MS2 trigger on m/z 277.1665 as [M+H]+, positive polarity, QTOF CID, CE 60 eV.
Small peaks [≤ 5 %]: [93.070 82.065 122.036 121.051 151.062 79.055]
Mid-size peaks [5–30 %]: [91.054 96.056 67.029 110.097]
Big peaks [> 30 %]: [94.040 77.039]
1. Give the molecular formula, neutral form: C14H20N4O2
2. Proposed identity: 3-amino-N-{3-ethoxyspiro[3.3]heptan-1-yl}pyrazine-2-carboxamide
3. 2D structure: CCOC1CC(NC(=O)c2nccnc2N)C12CCC2
